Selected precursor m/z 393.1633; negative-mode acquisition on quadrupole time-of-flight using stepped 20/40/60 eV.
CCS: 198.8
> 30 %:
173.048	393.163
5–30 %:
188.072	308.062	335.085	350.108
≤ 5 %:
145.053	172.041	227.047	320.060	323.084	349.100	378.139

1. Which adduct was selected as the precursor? [M-H]-
2. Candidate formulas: C23H23FN2O3 (+3.3 ppm), C23H23F5 (-3.6 ppm), C11H28ClFN6O6 (-9.4 ppm); 109 CHNOPSFCl formulas within 10 ppm
3. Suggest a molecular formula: C23H23FN2O3
4. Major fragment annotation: 350.108 C20H15FN2O3-, 335.085 C19H12FN2O3-, 188.072 C11H10NO2-, 173.048 C10H7NO2-, 172.041 C10H6NO2-
5. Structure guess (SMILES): COc1cccc2c(=O)c(C)c(C(=O)NC(c3ccc(F)cc3)C3CCC3)[nH]c12
